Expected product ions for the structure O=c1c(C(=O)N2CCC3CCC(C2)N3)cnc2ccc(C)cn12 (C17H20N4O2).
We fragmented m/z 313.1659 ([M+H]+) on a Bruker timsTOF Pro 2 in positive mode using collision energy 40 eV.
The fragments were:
[92.050 33]
[119.061 42]
[187.051 100]
CCS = 174.2
